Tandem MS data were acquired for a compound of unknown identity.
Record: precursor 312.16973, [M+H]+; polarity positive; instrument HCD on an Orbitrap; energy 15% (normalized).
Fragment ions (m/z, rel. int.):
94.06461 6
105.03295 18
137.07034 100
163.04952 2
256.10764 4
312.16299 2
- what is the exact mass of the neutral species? 311.1634
- Give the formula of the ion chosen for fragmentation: C18H22N3O2+
- For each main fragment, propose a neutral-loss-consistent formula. 137.07034 C7H9N2O+; 105.03295 C7H5O+; 94.06461 C6H8N+
- Formula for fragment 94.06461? C6H8N+
- Interpret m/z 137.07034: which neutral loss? C11H13NO
- Characteristic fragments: 105.03295 = benzoyl
- Which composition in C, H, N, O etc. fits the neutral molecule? C18H21N3O2
- What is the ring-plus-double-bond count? 10
- Substructures: amide, urea, benzene ring
- Best-matching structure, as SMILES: CC(C)(C)N(NC(=O)Nc1ccccc1)C(=O)c1ccccc1
